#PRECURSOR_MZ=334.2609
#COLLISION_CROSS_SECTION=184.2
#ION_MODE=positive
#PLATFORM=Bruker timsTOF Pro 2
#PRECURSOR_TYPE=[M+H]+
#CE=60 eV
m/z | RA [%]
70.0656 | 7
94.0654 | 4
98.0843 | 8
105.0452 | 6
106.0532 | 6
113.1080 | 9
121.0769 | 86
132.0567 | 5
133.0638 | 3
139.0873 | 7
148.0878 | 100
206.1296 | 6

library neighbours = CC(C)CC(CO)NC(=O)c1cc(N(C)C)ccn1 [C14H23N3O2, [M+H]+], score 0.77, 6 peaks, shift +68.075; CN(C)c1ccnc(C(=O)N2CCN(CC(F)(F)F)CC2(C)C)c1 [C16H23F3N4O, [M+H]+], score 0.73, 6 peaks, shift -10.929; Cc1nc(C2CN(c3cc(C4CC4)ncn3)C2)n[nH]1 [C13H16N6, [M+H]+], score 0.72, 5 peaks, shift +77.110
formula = C18H31N5O
fragments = 148.0878 C8H10N3+, 121.0769 C7H9N2+, 113.1080 C6H13N2+
rdbe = 6
smiles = CN1CCN(CCC(C)(C)NC(=O)c2cc(N(C)C)ccn2)CC1
name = 4-(dimethylamino)-N-[2-methyl-4-(4-methylpiperazin-1-yl)butan-2-yl]pyridine-2-carboxamide
